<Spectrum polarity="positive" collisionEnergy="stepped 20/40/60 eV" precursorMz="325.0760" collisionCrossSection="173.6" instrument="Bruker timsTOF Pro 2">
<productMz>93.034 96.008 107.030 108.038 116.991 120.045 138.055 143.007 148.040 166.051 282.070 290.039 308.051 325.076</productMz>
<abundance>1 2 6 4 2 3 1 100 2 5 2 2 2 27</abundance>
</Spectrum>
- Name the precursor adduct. [M+H]+
- Give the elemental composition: C15H14ClFN2O3
- Structure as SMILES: O=C(NCc1ccc(F)c(Cl)c1)c1ncoc1C1CCCO1
